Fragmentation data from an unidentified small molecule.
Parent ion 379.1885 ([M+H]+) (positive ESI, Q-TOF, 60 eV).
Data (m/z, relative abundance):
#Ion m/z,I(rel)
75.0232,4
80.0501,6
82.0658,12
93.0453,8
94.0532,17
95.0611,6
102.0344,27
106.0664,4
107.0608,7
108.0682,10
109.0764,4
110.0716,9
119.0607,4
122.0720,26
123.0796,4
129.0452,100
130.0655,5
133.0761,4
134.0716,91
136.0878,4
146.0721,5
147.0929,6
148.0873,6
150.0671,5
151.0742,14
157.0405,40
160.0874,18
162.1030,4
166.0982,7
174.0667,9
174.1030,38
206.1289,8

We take [M+H]+, so the intact neutral weighs 379.1885 - 1.0073 = 378.1812 Da.
10 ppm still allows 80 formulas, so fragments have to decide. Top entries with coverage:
C17H23FN6O3 -0.9 ppm, 100%
C20H22N6O2 +2.1 ppm, 100%
C15H23ClN10 +4.4 ppm, 100%
The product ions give C20H22N6O2 and C15H23ClN10 the same support; formula: C20H22N6O2 (+2.1 ppm, RDBE 13).
Assign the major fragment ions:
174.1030 C10H12N3+, loss of C10H11N3O2
160.0874 C9H10N3+, loss of C11H13N3O2
157.0405 C9H5N2O+, loss of C11H18N4O
134.0716 C7H8N3+, loss of C13H15N3O2
129.0452 C8H5N2+, loss of C12H18N4O2
122.0720 C6H8N3+, loss of C14H15N3O2
94.0532 C5H6N2+, loss of C15H17N4O2
The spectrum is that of N-{[(2S,4S)-4-methoxy-1-(6-methylpyrimidin-4-yl)pyrrolidin-2-yl]methyl}-1,7-naphthyridine-3-carboxamide, C20H22N6O2, SMILES COC1CC(CNC(=O)c2cnc3cnccc3c2)N(c2cc(C)ncn2)C1.
